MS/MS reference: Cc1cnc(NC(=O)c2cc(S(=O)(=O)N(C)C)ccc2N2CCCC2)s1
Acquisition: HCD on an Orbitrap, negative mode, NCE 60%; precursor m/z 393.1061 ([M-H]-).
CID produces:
# Big peaks (30-100%)
133.0533,213.0904,181.0201,321.1012,225.0697
# Mid-size peaks (5-30%)
108.0124,139.9937,180.0124,216.0772,141.0014,112.0101,284.0859,84.9865,63.9623,113.0179,57.9755,269.0624
# Small peaks (0-5%)
270.0708,68.0014,64.9701
